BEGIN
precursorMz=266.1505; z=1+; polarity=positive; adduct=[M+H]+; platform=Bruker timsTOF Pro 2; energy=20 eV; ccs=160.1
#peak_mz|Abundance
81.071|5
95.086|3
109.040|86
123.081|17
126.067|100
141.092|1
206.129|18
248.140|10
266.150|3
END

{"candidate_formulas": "C13H19N3O3 (+2.2 ppm), C11H24NO4P (-4.0 ppm), C8H20ClN7O (+5.4 ppm), C11H16FN7 (-7.2 ppm), C13H19F4N (-8.1 ppm); 10 CHNOPSFCl formulas within 10 ppm", "formula": "C13H19N3O3", "fragments": "248.140 C13H18N3O2+; 206.129 C11H16N3O+; 126.067 C5H8N3O+; 123.081 C8H11O+; 109.040 C5H5N2O+; 81.071 C6H9+", "rdbe": "6", "smiles": "Cc1cc(C(=O)NC2(CC(=O)O)CCCCC2)n[nH]1"}
